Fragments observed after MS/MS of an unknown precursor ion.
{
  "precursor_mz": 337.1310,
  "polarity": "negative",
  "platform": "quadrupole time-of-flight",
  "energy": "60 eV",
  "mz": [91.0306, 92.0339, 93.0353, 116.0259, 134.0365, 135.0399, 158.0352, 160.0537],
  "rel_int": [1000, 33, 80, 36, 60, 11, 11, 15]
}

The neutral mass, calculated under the [M-H]- assumption, is 337.1310 + 1.0073 = 338.1383 Da.
Mass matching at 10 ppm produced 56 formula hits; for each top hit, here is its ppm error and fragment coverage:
C18H18N4O3 +1.1 ppm, 99%
C15H19FN4O4 -2.2 ppm, 100%
C16H23N2O4P -3.7 ppm, 100%
C12H19N8O2P +4.2 ppm, 99%
C13H24FN2O5P -7.1 ppm, 100%
Equal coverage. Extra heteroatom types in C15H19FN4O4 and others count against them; C18H18N4O3 stands (+1.1 ppm, RDBE 12).
Annotated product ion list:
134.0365 C6H4N3O-, loss of C12H13NO2
116.0259 C6H2N3-, loss of C12H15NO3
93.0353 C6H5O-, loss of C12H12N4O2
91.0306 C5H3N2-, loss of C13H14N2O3
Explained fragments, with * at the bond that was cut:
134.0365 *NC(=O)c1cc(C#N)c[nH]1
93.0353 *Oc1ccccc1
91.0306 *c1cc(C#N)c[nH]1
We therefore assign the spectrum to N#Cc1c[nH]c(C(=O)NC2CC(=O)N(CCOc3ccccc3)C2)c1, a compound of formula C18H18N4O3.
